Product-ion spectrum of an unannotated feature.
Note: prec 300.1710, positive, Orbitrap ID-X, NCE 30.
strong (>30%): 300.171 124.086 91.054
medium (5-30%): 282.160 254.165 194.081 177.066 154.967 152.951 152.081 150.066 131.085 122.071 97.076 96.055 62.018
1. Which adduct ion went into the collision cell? [M+H]+
2. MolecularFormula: C17H21N3O2
3. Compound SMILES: CC(O)(CCc1ccccc1)C(=O)N1CCCc2[nH]ncc21
4. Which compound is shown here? 2-hydroxy-2-methyl-4-phenyl-1-{2H,4H,5H,6H,7H-pyrazolo[4,3-b]pyridin-4-yl}butan-1-one
